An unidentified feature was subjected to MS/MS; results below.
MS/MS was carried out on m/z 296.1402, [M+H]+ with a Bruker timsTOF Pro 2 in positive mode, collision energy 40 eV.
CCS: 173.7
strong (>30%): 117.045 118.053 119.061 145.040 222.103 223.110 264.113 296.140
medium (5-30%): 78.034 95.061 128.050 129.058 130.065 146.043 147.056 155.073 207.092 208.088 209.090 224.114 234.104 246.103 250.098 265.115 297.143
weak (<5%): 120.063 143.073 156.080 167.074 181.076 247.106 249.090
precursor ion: C17H18N3O2+
formula: C17H17N3O2
rdbe: 11
smiles: COCCc1ccccc1NC(=O)c1ccc2nccn2c1
